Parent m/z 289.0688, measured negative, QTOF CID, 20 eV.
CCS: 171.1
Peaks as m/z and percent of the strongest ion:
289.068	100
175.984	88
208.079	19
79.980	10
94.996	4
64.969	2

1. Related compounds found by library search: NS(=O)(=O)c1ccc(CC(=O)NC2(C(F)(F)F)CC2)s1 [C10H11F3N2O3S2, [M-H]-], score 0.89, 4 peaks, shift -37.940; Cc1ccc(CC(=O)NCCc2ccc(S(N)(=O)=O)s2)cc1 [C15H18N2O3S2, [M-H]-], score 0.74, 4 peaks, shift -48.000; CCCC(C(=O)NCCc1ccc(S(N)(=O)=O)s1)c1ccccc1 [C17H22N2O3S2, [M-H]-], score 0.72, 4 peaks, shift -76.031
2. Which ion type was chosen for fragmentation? [M-H]-
3. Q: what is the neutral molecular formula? C11H18N2O3S2
4. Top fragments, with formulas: 208.079 C11H14NOS-; 175.984 C5H6NO2S2-; 79.980 H2NO2S-
5. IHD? 4
6. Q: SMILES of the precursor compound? O=S(N)(=O)c1ccc(CCNC(=O)CC(C)C)s1
